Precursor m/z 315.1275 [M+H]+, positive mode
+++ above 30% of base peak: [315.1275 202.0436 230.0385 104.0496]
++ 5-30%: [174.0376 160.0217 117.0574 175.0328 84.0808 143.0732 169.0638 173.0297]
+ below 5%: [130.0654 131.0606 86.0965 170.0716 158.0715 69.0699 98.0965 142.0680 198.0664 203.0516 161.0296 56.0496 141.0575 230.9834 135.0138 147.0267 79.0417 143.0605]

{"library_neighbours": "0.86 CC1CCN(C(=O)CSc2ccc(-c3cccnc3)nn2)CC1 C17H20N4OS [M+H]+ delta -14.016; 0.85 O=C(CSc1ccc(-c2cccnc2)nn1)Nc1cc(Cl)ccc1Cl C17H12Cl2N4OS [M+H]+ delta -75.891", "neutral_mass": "314.1201", "formula": "C16H18N4OS", "smiles": "O=C(CSc1ccc(-c2ccncc2)nn1)N1CCCCC1", "instrument": "Orbitrap ID-X", "collision_energy": "merged NCE 15/20/60"}
